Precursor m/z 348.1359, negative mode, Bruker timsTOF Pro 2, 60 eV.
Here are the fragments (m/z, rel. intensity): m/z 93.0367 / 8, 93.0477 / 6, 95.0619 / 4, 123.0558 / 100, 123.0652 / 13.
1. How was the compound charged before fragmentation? [M-H]-
2. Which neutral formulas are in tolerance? C14H24ClF4NO2 (0.0 ppm), C20H19N3O3 (+1.5 ppm), C14H20N7O2P (+4.5 ppm), C14H24ClN3O5 (+7.8 ppm); 65 CHNOPSFCl formulas within 10 ppm
3. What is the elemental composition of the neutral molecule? C20H19N3O3
4. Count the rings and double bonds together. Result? 13
5. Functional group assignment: amide, benzene ring
6. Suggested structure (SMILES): Cc1n[nH]c(=O)c(C(=O)NCc2cccc(Oc3ccccc3)c2)c1C
7. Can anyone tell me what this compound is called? 5,6-dimethyl-3-oxo-N-[(3-phenoxyphenyl)methyl]-2,3-dihydropyridazine-4-carboxamide
